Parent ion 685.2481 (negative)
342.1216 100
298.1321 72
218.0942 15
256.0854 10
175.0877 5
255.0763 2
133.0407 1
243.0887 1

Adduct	[2M-H]-
Formula	C16H17N5O4
Fragments	298.1321 C15H16N5O2-; 256.0854 C12H10N5O2-; 218.0942 C11H12N3O2-; 175.0877 C10H11N2O-
Smiles	CC(C)n1c(=O)[nH]c2ccc(C(=O)Nc3ccn(CC(=O)O)n3)cc21
Instrument	Bruker timsTOF Pro 2
Collision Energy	stepped 20/40/60 eV
Ccs	256.4
